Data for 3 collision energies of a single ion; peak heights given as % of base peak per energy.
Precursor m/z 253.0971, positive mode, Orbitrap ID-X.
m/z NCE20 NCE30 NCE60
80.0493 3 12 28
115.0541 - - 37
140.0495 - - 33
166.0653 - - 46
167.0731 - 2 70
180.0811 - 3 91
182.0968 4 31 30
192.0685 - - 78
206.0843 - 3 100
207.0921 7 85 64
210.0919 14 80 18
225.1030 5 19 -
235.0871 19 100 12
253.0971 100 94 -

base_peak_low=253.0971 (C15H13N2O2+); base_peak_high=206.0843 (C14H10N2+)
So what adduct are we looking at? [M+H]+. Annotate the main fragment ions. 235.0871 C15H11N2O+, 225.1030 C14H13N2O+, 210.0919 C14H12NO+, 207.0921 C14H11N2+, 206.0843 C14H10N2+, 192.0685 C13H8N2+, 182.0968 C13H12N+, 180.0811 C13H10N+. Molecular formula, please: C15H12N2O2. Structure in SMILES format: Cn1cccc1C=C1C(=O)NC(=O)c2ccccc21.
